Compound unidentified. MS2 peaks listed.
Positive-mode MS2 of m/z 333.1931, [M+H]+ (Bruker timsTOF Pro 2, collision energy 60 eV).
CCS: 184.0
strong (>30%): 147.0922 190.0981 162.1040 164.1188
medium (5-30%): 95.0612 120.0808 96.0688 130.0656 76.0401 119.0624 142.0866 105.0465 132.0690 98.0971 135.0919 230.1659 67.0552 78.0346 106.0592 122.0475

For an [M+H]+ ion, the uncharged species has mass 333.1931 - 1.0073 = 332.1858 Da.
Neutral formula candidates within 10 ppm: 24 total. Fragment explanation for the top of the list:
C17H24N4O3 +3.0 ppm, 93%
C11H25N8O2P +6.1 ppm, 82%
C10H21FN10O2 +7.6 ppm, 82%
C12H22F2N8O -7.9 ppm, 78%
Record: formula C17H24N4O3; mass accuracy +3.0 ppm; RDBE 8; chosen by fragment support.
Annotated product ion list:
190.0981 C10H12N3O+, loss of C7H13NO2
164.1188 C9H14N3+, loss of C8H11NO3
162.1040 C9H12N3+, loss of C8H13NO3
147.0922 C9H11N2+, loss of C8H14N2O3
130.0656 C9H8N+, loss of C8H17N3O3
96.0688 C5H8N2+, loss of C12H17N2O3
95.0612 C5H7N2+, loss of C12H18N2O3
Taken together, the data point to methyl N-(1-{[5-(pyrrolidin-1-yl)pyridin-2-yl]carbamoyl}cyclopentyl)carbamate (C17H24N4O3; COC(=O)NC1(C(=O)Nc2ccc(N3CCCC3)cn2)CCCC1).
Positional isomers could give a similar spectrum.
